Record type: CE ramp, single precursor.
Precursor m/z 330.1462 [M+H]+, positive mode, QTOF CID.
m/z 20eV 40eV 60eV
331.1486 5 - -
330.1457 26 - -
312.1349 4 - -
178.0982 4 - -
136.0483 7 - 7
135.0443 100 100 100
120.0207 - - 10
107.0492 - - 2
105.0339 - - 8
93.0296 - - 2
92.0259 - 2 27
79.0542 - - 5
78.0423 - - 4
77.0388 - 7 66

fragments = 135.0443 C8H7O2+, 92.0259 C4H2N3+, 77.0388 C6H5+
formula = C17H19N3O4
name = 5-[1-(2-methoxybenzoyl)piperidin-2-yl]-1H-pyrazole-4-carboxylic acid
smiles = COc1ccccc1C(=O)N1CCCCC1c1[nH]ncc1C(=O)O
